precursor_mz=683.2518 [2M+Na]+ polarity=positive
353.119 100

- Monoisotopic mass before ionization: 330.1304
- Which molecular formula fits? C14H17F3N4O2
- MS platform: Bruker timsTOF Pro 2
- Which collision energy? 40 eV
- Collision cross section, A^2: 234.6
